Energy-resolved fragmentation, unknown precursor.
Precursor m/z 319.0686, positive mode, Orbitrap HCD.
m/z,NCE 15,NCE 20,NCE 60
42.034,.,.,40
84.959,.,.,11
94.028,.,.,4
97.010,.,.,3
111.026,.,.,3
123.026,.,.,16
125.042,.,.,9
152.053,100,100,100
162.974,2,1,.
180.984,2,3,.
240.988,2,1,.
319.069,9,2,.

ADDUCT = [M+H]+
FRAGMENTS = 152.053 C8H10NS+; 123.026 C7H7S+; 42.034 C2H4N+
FORMULA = C14H14N4OS2
SMILES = Cc1cc(=O)n2nc(CN3CCc4sccc4C3)sc2n1
